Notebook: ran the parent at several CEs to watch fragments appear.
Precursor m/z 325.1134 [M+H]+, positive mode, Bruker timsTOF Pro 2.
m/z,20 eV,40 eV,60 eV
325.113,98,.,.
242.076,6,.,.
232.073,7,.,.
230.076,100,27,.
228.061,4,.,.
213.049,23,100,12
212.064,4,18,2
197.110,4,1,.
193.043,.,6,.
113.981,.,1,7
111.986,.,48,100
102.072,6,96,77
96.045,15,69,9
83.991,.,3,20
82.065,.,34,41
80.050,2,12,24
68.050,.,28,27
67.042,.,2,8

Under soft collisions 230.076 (C9H13FN3OS+) leads; under hard collisions 111.986 (C4H2NOS+) leads.
fragments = 230.076 C9H13FN3OS+; 213.049 C9H10FN2OS+; 212.064 C9H11FN3S+; 111.986 C4H2NOS+; 102.072 C5H9FN+; 83.991 C3H2NS+; 82.065 C5H8N+; 80.050 C5H6N+
formula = C14H17FN4O2S
smiles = Cc1oncc1CN1CC(F)CC1CNC(=O)c1ccsn1
